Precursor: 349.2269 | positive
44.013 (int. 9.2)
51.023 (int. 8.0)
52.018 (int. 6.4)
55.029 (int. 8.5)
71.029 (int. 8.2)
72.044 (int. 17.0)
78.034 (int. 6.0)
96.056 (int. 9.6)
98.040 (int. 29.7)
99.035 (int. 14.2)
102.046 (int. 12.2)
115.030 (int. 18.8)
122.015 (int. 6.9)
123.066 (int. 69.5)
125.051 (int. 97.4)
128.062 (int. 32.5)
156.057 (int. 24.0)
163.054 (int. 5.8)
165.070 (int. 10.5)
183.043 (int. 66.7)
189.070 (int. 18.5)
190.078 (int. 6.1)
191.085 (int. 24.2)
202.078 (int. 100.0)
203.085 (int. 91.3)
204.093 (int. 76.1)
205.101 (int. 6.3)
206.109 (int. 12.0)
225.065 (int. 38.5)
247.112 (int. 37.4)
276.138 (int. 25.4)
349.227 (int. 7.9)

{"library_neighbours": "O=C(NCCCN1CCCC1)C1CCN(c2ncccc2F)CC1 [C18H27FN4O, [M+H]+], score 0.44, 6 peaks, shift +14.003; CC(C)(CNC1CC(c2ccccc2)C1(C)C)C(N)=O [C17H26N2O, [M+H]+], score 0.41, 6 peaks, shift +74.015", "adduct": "[M+H]+", "neutral_mass": "348.2202", "candidate_formulas": "C13H26F2N8O (-0.4 ppm), C23H28N2O (-1.6 ppm), C18H28F4N2 (+2.2 ppm); 10 CHNOPSFCl formulas within 5 ppm", "formula": "C23H28N2O", "fragments": "247.112 C18H15O+; 204.093 C16H12+; 203.085 C16H11+; 202.078 C16H10+; 128.062 C10H8+", "smiles": "CCN(CC)C(=O)c1ccc(C(=C2CCNCC2)c2ccccc2)cc1", "instrument": "Orbitrap ID-X, MSn scans merged into one pseudo-MS2", "collision_energy": "NCE 20/40/45/60 merged"}
